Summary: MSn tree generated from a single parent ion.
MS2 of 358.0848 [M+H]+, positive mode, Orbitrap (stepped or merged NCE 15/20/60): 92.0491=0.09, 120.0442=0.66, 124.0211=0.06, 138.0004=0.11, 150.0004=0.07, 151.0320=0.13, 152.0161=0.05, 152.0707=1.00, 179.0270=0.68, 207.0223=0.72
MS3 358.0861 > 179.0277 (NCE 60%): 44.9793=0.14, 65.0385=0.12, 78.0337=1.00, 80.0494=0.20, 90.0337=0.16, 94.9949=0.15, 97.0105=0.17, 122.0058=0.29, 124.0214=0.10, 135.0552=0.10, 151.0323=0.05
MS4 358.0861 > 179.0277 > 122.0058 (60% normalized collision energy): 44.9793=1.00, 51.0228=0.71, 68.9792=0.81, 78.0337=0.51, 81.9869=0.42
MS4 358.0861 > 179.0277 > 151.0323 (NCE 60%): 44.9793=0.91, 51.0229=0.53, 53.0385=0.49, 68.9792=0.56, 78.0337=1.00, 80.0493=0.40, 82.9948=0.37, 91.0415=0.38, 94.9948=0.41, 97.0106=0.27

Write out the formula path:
C17H16N3O4S+ -(C9H9NO3)-> C8H7N2OS+ -(C2H3NO)-> C6H4NS+
C17H16N3O4S+ -(C9H9NO3)-> C8H7N2OS+ -(CO)-> C7H7N2S+
formula	C17H15N3O4S
smiles	O(C)C(=O)c1ccccc1NC(=O)CSc1[nH]c(=O)cc(C)c1C#N
